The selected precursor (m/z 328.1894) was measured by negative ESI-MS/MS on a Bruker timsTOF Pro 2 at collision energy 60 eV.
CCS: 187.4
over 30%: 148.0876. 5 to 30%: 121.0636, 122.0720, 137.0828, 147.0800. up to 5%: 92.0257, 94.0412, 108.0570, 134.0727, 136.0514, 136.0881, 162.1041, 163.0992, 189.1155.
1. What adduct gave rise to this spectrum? [M-H]-
2. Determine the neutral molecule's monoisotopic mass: 329.1964
3. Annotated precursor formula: C16H22N7O-
4. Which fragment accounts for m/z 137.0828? C6H9N4-
5. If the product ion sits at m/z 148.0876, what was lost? C8H12N4O
6. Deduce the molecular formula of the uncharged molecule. C16H23N7O
7. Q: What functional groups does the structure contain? aniline nitrogen, pyrimidine
8. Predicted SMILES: CN(C)c1nccc(NCC2CCC(c3nc(C4CC4)n[nH]3)O2)n1
